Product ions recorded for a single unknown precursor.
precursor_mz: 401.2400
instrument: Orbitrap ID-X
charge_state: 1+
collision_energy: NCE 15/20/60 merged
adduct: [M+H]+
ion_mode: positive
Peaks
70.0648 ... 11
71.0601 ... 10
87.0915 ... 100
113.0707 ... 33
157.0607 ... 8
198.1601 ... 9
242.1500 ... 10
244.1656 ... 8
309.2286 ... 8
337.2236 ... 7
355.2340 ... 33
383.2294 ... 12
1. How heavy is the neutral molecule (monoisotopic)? 400.2322
2. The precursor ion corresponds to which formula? C18H33N4O6+
3. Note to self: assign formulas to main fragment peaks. 355.2340 C17H31N4O4+, 113.0707 C5H9N2O+, 87.0915 C4H11N2+
4. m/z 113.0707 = C5H9N2O+
5. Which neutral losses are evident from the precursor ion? CH2O2 (formic acid (or H2O + CO)) to 355.2340
6. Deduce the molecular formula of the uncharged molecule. C18H32N4O6
7. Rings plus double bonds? 5
8. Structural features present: carboxylic acid; urea; piperazine
9. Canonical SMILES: CC(CC)C(NC(=O)N1CCN(C(=O)NC(C(=O)O)C(C)CC)CC1)C(=O)O
